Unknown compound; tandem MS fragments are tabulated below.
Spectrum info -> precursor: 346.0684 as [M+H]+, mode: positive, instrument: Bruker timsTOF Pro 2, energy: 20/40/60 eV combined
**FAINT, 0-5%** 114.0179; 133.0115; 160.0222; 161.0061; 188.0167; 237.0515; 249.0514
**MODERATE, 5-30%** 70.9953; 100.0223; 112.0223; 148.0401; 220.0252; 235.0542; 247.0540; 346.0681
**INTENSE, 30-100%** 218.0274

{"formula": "C16H15N3O2S2", "smiles": "c1csc(CCNCc2csc(-c3ccc4c(c3)OCO4)n2)n1", "name": "{[2-(1,3-dioxaindan-5-yl)-1,3-thiazol-4-yl]methyl}[2-(1,3-thiazol-2-yl)ethyl]amine"}
